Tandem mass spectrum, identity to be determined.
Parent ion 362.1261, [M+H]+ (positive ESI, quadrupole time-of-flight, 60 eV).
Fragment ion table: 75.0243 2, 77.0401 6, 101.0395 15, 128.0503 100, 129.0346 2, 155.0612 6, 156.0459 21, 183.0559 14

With [M+H]+ as the ion type, we get M = 362.1261 - 1.0073 = 361.1188.
Formula: C19H15N5O3, +3.7 ppm, RDBE 15 (one of 85 candidates at 10 ppm).
Fragment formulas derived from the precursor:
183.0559 C11H7N2O+, loss of C8H9N3O2
155.0612 C10H7N2+, loss of C9H9N3O3
101.0395 C8H5+, loss of C11H11N5O3
77.0401 C6H5+, loss of C13H11N5O3; phenyl
Give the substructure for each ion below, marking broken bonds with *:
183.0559 *C(=O)c1ccccc1-c1cncnc1
155.0612 *c1ccccc1-c1cncnc1
77.0401 *c1ccccc1*
Taken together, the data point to O=C(OCCn1nc2ccccn2c1=O)c1ccccc1-c1cncnc1 (C19H15N5O3).
Isomers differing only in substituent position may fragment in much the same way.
